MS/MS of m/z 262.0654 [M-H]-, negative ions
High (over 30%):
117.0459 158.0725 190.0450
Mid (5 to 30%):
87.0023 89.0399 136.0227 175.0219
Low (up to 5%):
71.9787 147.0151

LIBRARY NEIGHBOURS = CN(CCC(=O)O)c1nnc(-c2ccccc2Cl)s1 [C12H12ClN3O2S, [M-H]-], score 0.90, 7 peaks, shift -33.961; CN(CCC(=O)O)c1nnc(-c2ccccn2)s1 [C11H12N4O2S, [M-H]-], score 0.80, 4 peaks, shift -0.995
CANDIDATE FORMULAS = C12H13N3O2S (-0.7 ppm), C7H16F2NO5P (-2.8 ppm), C6H16Cl2FN5O (+4.1 ppm), C11H18ClNO2S (-7.6 ppm); 30 CHNOPSFCl formulas within 10 ppm
FORMULA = C12H13N3O2S
FRAGMENTS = 190.0450 C9H8N3S-; 87.0023 C2H3N2S-
SMILES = CN(CCC(=O)O)c1nnc(-c2ccccc2)s1
INSTRUMENT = Bruker timsTOF Pro 2
COLLISION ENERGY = 40 eV
CCS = 168.0
